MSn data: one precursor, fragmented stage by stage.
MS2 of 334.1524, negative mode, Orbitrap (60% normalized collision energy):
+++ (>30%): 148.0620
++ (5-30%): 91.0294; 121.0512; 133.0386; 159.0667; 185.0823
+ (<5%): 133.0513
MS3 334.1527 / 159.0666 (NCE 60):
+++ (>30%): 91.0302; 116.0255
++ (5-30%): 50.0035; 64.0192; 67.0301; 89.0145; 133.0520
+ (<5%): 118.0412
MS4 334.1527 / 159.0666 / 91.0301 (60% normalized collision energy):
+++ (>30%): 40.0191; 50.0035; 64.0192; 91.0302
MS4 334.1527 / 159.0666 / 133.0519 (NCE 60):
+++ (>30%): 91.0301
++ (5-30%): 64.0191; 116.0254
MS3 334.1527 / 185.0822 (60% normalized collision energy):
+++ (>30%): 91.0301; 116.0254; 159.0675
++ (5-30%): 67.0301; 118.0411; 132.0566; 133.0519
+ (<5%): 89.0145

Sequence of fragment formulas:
C16H16N9-, minus C8H9N5 gives C8H7N4-, minus C2H2 gives C6H5N4-
C16H16N9-, minus C6H7N5 gives C10H9N4-
ADDUCT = [M-H]-
FORMULA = C16H17N9
SMILES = Cn1cnc2c(N3CCN(c4ncnc5cc[nH]c45)CC3)ncnc21
